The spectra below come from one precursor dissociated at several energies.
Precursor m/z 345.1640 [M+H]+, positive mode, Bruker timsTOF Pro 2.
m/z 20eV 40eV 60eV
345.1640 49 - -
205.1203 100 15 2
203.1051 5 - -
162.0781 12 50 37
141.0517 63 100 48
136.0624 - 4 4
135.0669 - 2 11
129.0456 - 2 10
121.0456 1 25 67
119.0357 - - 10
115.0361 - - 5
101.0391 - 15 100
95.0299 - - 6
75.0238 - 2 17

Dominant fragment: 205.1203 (C9H13N6+) at low energy, 101.0391 (C8H5+) at high energy.
Fragments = 205.1203 C9H13N6+, 162.0781 C7H8N5+, 141.0517 C8H7F2+, 121.0456 C8H6F+, 101.0391 C8H5+, 75.0238 C6H3+
Formula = C17H18F2N6
Smiles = CC(c1ccc(F)cc1F)N1CCN(c2ncnc3nc[nH]c23)CC1
